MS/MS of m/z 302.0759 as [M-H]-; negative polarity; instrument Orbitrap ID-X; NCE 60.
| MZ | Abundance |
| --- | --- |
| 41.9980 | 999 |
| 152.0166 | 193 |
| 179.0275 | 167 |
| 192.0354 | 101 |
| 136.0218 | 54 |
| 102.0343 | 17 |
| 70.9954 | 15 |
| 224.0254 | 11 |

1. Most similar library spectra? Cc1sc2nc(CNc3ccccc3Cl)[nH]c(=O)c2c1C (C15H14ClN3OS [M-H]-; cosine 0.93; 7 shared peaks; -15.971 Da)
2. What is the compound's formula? C15H14FN3OS
3. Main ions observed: 192.0354 C9H8N2OS-; 179.0275 C8H7N2OS-; 41.9980 CNO-
4. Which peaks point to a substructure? 41.9980 = cyanate
5. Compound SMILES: Cc1sc2nc(CNc3ccc(F)cc3)[nH]c(=O)c2c1C
